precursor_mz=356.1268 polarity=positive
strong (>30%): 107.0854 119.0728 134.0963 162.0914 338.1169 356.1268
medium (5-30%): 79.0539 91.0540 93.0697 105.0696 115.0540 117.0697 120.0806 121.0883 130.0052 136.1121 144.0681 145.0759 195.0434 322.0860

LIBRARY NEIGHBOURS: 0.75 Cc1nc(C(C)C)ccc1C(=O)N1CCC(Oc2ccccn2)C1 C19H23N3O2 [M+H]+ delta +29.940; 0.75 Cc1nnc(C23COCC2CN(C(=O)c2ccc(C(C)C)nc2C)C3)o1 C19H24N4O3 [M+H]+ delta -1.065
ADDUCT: [M+H]+
CANDIDATE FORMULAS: C18H18ClN5O (-1.3 ppm), C9H20F3N3O8 (-2.0 ppm), C21H19F2NS (-3.1 ppm); 37 CHNOPSFCl formulas within 5 ppm
FORMULA: C18H18ClN5O
NEUTRAL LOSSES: H2O (water) to 338.1169
GROUPS: amide; pyridine; pyrazole; aryl chloride
SMILES: c1cn(-c2ncccc2Cl)nc1NC(=O)c1ccc(C(C)C)nc1C
NAME: N-[1-(3-chloropyridin-2-yl)-1H-pyrazol-3-yl]-2-methyl-6-(propan-2-yl)pyridine-3-carboxamide
INSTRUMENT: Orbitrap ID-X
COLLISION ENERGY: NCE 20/45/60 merged
